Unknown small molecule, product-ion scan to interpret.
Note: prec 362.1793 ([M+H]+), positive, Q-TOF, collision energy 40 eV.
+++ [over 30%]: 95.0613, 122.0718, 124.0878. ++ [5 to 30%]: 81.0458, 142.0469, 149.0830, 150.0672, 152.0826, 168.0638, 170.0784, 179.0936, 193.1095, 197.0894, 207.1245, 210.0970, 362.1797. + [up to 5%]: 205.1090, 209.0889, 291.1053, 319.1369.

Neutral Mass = 361.1714
Formula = C18H21F2N5O
Smiles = Fc1ccc(N2CCCN(C(=O)c3cc(C)nc(NC)n3)CC2)cc1F
Name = 4-[4-(3,4-difluorophenyl)-1,4-diazepane-1-carbonyl]-N,6-dimethylpyrimidin-2-amine
